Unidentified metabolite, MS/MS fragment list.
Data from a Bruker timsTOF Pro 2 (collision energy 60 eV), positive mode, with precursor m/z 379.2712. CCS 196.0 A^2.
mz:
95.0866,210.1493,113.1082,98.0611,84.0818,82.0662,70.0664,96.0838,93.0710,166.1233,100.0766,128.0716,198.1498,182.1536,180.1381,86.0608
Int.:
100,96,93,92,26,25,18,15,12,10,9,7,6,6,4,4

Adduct [M+H]+ -> M = 379.2712 - 1.0073 = 378.2639 Da
21 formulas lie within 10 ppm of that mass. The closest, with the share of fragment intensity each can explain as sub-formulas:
C20H34N4O3 +2.2 ppm, 97%
C14H35N8O2P +4.9 ppm, 97%
C13H31FN10O2 +6.3 ppm, 97%
C16H30N10O +9.3 ppm, 96%
Explained-intensity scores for C20H34N4O3 and C14H35N8O2P are indistinguishable; the molecular formula is C20H34N4O3 (+2.2 ppm, RDBE 6).
How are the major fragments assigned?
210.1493 C12H20NO2+, loss of C8H15N3O
113.1082 C6H13N2+, loss of C14H22N2O3
98.0611 C5H8NO+, loss of C15H27N3O2
95.0866 C7H11+, loss of C13H24N4O3
84.0818 C5H10N+, loss of C15H25N3O3
82.0662 C5H8N+, loss of C15H27N3O3
70.0664 C4H8N+, loss of C16H27N3O3
Here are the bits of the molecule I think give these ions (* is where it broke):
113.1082 *CN1CCCN(*)CC1
95.0866 *C(*)C1CCCCC1
Verdict: C1CN(Cc2noc(C(C)(C)C)n2)CCCN1C(=O)C(O)C1CCCCC1 (formula C20H34N4O3).
